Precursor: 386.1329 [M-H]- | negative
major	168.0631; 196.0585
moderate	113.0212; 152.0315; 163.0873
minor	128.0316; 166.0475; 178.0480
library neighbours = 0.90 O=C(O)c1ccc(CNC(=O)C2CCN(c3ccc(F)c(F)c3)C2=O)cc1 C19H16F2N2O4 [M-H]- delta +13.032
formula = C20H19F2N3O3
precursor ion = C20H18F2N3O3-
fragments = 196.0585 C10H8F2NO-; 168.0631 C9H8F2N-; 166.0475 C9H6F2N-; 163.0873 C9H11N2O-; 152.0315 C8H4F2N-; 113.0212 C6H3F2-
groups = amide, lactam, benzene ring, aryl fluoride
smiles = c1(C(=O)NCCNC(=O)C2CCN(c3ccc(F)c(F)c3)C2=O)ccccc1
name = N-(2-{[1-(3,4-difluorophenyl)-2-oxopyrrolidin-3-yl]formamido}ethyl)benzamide
instrument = Bruker timsTOF Pro 2
collision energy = 40 eV
ccs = 195.3
